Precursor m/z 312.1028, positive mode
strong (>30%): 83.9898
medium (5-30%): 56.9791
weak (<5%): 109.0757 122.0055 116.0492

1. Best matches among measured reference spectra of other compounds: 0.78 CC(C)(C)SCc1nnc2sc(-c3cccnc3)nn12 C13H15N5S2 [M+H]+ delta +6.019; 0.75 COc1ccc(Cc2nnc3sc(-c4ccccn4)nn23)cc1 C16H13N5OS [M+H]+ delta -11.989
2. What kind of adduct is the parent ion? [M+H]+
3. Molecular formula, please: C14H13N7S
4. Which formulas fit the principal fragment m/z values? 109.0757 C6H9N2+
5. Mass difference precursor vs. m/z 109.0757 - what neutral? C8H5N5S
6. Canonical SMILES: Cc1cc(C)n(Cc2nnc3sc(-c4ccncc4)nn23)n1
7. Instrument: Orbitrap ID-X
8. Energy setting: 60% (normalized)
